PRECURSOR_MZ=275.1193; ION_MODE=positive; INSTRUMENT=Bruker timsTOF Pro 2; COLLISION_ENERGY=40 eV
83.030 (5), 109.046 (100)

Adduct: [M+H]+
Formula: C15H15FN2O2
Fragments: 109.046 C7H6F+
Smiles: O=C(CO)Nc1cccc(NCc2ccc(F)cc2)c1
